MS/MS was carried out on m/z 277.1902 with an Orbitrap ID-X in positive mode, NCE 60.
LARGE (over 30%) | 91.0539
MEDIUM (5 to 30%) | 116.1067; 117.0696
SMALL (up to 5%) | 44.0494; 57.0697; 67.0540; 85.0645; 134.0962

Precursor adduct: [M+H]+. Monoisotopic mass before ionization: 276.1838. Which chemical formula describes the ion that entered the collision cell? C16H25N2O2+. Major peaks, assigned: 117.0696 C9H9+, 116.1067 C6H14NO+, 91.0539 C7H7+, 67.0540 C5H7+, 57.0697 C4H9+, 44.0494 C2H6N+. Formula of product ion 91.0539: C7H7+. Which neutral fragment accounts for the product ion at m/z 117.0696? C7H16N2O2. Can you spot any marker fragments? 91.0539 = benzyl/tropylium, 57.0697 = butyl cation. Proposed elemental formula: C16H24N2O2. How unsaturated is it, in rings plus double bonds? 6. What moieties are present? amide, primary amine, benzene ring. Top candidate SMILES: CN(C(=O)C(N)CCc1ccccc1)C1CCOCC1.
